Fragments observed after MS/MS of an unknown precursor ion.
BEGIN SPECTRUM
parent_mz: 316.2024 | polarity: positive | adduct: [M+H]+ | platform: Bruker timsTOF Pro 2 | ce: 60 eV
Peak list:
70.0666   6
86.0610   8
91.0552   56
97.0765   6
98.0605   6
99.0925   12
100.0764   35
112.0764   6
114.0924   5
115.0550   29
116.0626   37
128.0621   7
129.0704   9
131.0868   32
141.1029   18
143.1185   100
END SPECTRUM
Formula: C18H25N3O2
Groups: tertiary amine, urea, benzene ring, piperazine, morpholine
Smiles: O=C(NCc1ccc(C2CC2)cc1)N1CCN2CCOCC2C1
